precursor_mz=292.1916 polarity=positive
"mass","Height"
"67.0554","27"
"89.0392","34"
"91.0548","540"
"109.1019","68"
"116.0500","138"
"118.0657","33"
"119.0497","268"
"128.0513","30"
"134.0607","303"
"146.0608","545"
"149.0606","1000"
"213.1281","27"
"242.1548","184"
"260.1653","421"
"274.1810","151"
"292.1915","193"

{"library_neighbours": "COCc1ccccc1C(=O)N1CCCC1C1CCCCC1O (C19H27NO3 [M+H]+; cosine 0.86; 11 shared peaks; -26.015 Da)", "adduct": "[M+H]+", "neutral_mass": "291.1834", "candidate_formulas": "C17H25NO3 (+3.0 ppm), C15H22FN5 (-5.5 ppm), C11H26N5O2P (+6.6 ppm); 10 CHNOPSFCl formulas within 10 ppm", "formula": "C17H25NO3", "fragments": "260.1653 C16H22NO2+, 149.0606 C9H9O2+, 146.0608 C9H8NO+, 134.0607 C8H8NO+, 91.0548 C7H7+", "neutral_losses": "CH4O (methanol) to 260.1653", "smiles": "C1CCCC(O)C1(C)CNC(=O)c1ccccc1COC", "name": "N-[(2-hydroxy-1-methylcyclohexyl)methyl]-2-(methoxymethyl)benzamide", "instrument": "Bruker timsTOF Pro 2", "collision_energy": "20/40/60 eV combined", "ccs": "170.3"}
